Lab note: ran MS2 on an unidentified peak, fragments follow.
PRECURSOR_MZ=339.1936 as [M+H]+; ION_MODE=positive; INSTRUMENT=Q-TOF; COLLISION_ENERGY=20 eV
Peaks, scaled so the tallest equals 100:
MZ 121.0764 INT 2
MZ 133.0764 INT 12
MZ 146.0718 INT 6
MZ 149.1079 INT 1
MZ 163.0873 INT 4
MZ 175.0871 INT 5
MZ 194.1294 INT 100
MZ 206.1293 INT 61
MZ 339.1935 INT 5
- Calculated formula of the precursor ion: C18H23N6O+
- Assign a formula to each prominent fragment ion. 206.1293 C11H16N3O+, 194.1294 C10H16N3O+, 175.0871 C10H11N2O+, 163.0873 C9H11N2O+, 146.0718 C8H8N3+, 133.0764 C8H9N2+
- m/z 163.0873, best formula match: C9H11N2O+
- Elemental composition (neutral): C18H22N6O
- Which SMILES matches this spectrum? Cc1ccnc(NCC2CCC(=O)N(C)C2c2cnn(C)c2)c1C#N
